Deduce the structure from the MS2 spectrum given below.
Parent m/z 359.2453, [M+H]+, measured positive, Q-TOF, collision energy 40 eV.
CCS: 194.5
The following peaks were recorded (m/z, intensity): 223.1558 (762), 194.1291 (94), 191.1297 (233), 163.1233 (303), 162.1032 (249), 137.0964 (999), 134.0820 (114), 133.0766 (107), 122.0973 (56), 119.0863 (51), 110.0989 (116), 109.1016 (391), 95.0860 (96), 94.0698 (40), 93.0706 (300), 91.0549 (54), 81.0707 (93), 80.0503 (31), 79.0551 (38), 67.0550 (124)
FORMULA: C20H30N4O2
SMILES: COCc1n[nH]c(C2CN(C(=O)C=C3CCC(C)CC3)CC2C2CC2)n1
